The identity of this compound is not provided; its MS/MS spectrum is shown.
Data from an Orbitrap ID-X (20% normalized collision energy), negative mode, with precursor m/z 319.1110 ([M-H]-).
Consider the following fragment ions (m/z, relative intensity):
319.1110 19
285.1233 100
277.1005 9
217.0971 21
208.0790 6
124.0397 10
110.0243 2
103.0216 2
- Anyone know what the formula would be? C16H20N2O3S
- Inferred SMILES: Cc1cc(C)c(NC(=O)CN2C(=O)CSC(C)C2=O)c(C)c1
